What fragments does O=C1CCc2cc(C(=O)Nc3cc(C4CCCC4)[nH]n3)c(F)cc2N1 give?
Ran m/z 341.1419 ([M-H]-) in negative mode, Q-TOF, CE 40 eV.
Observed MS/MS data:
341.142:31|323.132:29|321.136:257|189.047:27|176.083:1000|164.052:217|144.046:125
Collision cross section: 192.3
